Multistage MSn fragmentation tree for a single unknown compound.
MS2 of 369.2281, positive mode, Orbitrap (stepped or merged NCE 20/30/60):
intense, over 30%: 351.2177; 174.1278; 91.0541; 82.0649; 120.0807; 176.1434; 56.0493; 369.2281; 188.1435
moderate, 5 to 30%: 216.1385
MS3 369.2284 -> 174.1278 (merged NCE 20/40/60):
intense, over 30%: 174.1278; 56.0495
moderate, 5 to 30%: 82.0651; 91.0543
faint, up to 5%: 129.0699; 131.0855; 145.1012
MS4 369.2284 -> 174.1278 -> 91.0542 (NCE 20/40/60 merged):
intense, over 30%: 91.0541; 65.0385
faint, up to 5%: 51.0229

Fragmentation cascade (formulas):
C21H29N4O2+ -(C9H13N3O2)-> C12H16N+ -(C5H9N)-> C7H7+
PRECURSOR_TYPE:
[M+H]+
Predicted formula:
C21H28N4O2
Assigned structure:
O=C(Cn1cc(CC2(O)CCC2)nn1)N1CCC(Cc2ccccc2)CC1
